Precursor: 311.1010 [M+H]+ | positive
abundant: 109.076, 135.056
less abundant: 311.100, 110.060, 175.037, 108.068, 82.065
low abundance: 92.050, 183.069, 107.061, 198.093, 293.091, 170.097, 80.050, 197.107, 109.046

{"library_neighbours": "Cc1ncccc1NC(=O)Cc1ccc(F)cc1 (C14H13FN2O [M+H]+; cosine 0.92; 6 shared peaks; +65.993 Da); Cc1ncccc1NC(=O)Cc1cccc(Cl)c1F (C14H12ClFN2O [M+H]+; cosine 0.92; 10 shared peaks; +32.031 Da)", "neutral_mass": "310.0929", "formula": "C15H13F3N2O2", "fragments": "175.037 C8H6F3O+; 109.076 C6H9N2+; 108.068 C6H8N2+; 92.050 C6H6N+", "smiles": "Cc1ccncc1NC(=O)Cc1cccc(OC(F)(F)F)c1", "instrument": "Bruker timsTOF Pro 2", "collision_energy": "40 eV", "ccs": "167.1"}
